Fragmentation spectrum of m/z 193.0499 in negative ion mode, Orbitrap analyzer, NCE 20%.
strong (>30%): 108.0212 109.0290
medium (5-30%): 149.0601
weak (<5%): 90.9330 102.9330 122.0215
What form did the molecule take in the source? [M-H]-. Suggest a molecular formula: C10H10O4. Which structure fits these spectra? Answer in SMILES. O=C(O)CC1COc2ccccc2O1.
